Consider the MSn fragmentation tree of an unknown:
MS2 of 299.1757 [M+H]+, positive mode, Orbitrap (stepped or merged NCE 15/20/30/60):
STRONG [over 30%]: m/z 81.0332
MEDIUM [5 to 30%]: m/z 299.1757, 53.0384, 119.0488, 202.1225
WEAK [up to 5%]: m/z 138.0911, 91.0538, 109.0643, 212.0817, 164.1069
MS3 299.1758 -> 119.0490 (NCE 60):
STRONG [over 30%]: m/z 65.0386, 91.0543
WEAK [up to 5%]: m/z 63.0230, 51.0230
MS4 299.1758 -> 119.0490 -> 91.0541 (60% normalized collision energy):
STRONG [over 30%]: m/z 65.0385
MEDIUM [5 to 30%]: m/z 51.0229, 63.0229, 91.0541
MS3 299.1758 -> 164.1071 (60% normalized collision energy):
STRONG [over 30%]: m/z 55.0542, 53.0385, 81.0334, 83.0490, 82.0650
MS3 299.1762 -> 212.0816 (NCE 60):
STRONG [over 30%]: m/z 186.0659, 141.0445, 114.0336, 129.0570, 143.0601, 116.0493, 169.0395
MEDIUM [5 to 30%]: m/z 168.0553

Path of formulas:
C18H23N2O2+ -(C10H16N2O)-> C8H7O+ -(CO)-> C7H7+
C18H23N2O2+ -(C8H9NO)-> C10H14NO+
- Provide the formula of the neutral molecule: C18H22N2O2
- Structure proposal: Cc1ccc(C(=O)N2CCC(NCc3ccco3)CC2)cc1
